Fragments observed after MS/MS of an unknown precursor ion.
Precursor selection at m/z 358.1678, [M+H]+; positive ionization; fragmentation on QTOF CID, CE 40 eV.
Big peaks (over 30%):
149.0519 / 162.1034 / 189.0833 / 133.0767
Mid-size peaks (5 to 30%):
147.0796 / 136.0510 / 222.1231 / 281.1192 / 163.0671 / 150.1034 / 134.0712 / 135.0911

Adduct [M+H]+ -> M = 358.1678 - 1.0073 = 357.1605 Da
Mass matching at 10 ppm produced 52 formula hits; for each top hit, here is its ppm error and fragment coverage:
C19H24N3O2P -0.3 ppm, 100%
C18H20FN5O2 +1.2 ppm, 100%
C15H21F2N5O3 -2.0 ppm, 100%
The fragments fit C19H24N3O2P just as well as C18H20FN5O2, but the true formula is C18H20FN5O2 (+1.2 ppm, RDBE 11).
Fragment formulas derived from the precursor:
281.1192 C16H14FN4+, loss of C2H7NO2
222.1231 C11H16N3O2+, loss of C7H5FN2
189.0833 C11H10FN2+, loss of C7H11N3O2
163.0671 C9H8FN2+, loss of C9H13N3O2
149.0519 C8H6FN2+, loss of C10H15N3O2
136.0510 C6H6N3O+, loss of C12H15FN2O
134.0712 C7H8N3+, loss of C11H13FN2O2
Fragment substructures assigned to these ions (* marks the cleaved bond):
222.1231 *CCCC(C*)c1n[nH]cc1NC(=O)COC
189.0833 *CCCN(C*)c1cccc(F)c1C#N
Answer: C18H20FN5O2, COCC(=O)Nc1c[nH]nc1C1CCCN(c2cccc(F)c2C#N)C1
Stereochemistry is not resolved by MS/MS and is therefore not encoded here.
